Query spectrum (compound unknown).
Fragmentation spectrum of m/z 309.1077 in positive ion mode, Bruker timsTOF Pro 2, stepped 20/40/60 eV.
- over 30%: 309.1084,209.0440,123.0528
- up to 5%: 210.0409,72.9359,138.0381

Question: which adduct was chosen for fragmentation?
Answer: [M+Na]+
Question: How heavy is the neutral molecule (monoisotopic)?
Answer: 286.1178
Question: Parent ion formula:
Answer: C13H14N6NaO2+
Question: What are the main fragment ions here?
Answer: 209.0440 C9H6N4NaO+; 123.0528 C4H8N2NaO+
Question: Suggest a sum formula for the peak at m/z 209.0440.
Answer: C9H6N4NaO+
Question: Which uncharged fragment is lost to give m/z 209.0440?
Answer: C4H8N2O
Question: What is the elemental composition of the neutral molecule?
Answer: C13H14N6O2
Question: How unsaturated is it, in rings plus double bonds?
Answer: 10
Question: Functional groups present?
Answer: lactam, urea, pyridine, piperazine, pyrazole
Question: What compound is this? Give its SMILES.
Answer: O=C1CN(C(=O)Nc2cccnc2-n2cccn2)CCN1
